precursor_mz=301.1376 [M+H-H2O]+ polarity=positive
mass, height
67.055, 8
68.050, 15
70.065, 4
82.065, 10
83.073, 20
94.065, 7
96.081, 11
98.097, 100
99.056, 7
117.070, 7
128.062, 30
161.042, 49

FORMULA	C17H22N2O2S
PRECURSOR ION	C17H21N2OS+
FRAGMENTS	161.042 C10H9S+; 98.097 C6H12N+; 96.081 C6H10N+; 94.065 C6H8N+; 83.073 C5H9N+; 82.065 C5H8N+; 68.050 C4H6N+; 67.055 C5H7+
SMILES	CN(CC(O)C1CC1)C(=O)NCCc1csc2ccccc12
INSTRUMENT	Bruker timsTOF Pro 2
COLLISION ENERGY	40 eV
CCS	165.2
